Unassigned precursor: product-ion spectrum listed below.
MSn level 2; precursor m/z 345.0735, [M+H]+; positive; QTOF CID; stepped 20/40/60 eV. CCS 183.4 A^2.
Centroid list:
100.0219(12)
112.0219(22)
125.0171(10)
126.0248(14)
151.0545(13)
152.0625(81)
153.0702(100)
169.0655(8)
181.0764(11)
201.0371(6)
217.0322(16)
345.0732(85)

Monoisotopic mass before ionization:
344.0653
Ion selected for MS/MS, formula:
C17H17N2O2S2+
Peak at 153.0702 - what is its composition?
C12H9+
Precursor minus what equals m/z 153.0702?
C5H8N2O2S2
What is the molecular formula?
C17H16N2O2S2
DBE:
11
Groups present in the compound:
sulfonamide, benzene ring, thiazole
Translate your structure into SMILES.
O=S(=O)(NCCc1nccs1)c1ccc(-c2ccccc2)cc1
